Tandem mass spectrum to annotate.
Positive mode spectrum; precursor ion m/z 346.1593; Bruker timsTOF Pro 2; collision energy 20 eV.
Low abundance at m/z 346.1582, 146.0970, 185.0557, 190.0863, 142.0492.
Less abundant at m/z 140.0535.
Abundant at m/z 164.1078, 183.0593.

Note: [M+H]+ assumed; M = 346.1593 - 1.0073 = 345.1520 Da.
Taking C18H23N3O2S from the 59 candidates at 10 ppm (+2.7 ppm error, RDBE 9).
Fragment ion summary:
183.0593 C8H11N2OS+, loss of C10H13NO
164.1078 C10H14NO+, loss of C8H10N2OS
146.0970 C10H12N+, loss of C8H12N2O2S
140.0535 C7H10NS+, loss of C11H14N2O2
Formula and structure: C18H23N3O2S; c1(CC)cnc(C(C)NC(=O)N2CCc3ccccc3C2CO)s1
Note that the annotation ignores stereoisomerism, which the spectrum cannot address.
